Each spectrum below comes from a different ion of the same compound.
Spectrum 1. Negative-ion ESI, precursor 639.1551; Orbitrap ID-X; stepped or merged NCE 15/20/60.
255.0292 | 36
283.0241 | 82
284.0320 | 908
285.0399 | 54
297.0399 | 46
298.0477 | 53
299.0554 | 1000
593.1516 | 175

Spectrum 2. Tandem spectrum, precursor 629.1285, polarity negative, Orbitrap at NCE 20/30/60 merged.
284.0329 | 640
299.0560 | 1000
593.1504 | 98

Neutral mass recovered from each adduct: 594.1569 from 639.1551 as [M+HCOO]-; 594.1591 from 629.1285 as [M+Cl]-.
Neutral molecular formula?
C27H30O15
Write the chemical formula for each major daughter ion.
from the [M+HCOO]- precursor, 593.1516 C27H29O15-; 299.0554 C16H11O6-; 285.0399 C15H9O6-; 284.0320 C15H8O6-; 283.0241 C15H7O6-
Likely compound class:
Flavonoids
What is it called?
3'-Methoxyapiin
Structural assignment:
c1(=O)cc(-c2ccc(O)c(OC)c2)oc2cc(OC3OC(CO)C(O)C(O)C3OC3OCC(O)(CO)C3O)cc(O)c12
Which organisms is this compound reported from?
Apium graveolens
